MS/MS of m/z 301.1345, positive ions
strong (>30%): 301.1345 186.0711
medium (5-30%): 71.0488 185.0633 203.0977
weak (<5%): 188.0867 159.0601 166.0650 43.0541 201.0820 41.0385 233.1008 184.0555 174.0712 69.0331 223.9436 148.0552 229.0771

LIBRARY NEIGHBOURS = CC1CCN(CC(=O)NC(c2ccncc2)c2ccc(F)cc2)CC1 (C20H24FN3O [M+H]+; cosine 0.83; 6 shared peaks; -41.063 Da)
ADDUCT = [M+H]+
CANDIDATE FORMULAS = C17H17FN2O2 (-0.6 ppm), C14H21ClF4 (+1.4 ppm), C9H21FN4O4S (+1.6 ppm); 20 CHNOPSFCl formulas within 5 ppm
FORMULA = C17H17FN2O2
PRECURSOR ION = C17H18FN2O2+
SMILES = O=C(NCc1cccnc1-c1ccc(F)cc1)C1CCCO1
NAME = N-{[2-(4-FLUOROPHENYL)PYRIDIN-3-YL]METHYL}OXOLANE-2-CARBOXAMIDE
INSTRUMENT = Orbitrap ID-X
COLLISION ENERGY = NCE 20/45/60 merged
